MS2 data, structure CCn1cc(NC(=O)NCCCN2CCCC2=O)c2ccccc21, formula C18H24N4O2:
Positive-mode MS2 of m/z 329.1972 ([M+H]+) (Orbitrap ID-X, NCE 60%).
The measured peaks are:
strong (>30%): 126.0911 [C7H12NO+] 98.0597 [C5H8NO+] 161.1073 [C10H13N2+]
medium (5-30%): 187.0865 [C11H11N2O+] 132.0680 [C8H8N2+] 159.0552 [C9H7N2O+] 133.0759 [C8H9N2+] 70.0647 [C4H8N+]
